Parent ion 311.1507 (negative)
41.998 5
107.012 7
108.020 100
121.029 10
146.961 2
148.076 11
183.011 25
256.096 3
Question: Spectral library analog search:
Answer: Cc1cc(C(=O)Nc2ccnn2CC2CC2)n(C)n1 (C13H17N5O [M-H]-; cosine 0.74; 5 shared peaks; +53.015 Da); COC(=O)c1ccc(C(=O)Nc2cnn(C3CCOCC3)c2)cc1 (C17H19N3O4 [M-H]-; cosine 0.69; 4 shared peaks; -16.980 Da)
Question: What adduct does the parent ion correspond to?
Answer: [M-H]-
Question: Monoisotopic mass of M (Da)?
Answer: 312.1586
Question: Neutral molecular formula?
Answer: C17H20N4O2
Question: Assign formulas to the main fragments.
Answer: 256.096 C13H12N4O2-; 148.076 C9H10NO-; 108.020 C4H2N3O-; 107.012 C4HN3O-; 41.998 CNO-
Question: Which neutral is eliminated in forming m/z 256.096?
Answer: C4H7
Question: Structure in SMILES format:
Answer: CN(C)C(=O)c1ccc(C(=O)Nc2cnn(CC3CC3)c2)cc1
Question: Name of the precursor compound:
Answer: N4-[1-(cyclopropylmethyl)-1H-pyrazol-4-yl]-N1,N1-dimethylbenzene-1,4-dicarboxamide
Question: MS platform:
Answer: Orbitrap ID-X
Question: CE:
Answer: 60% (normalized)
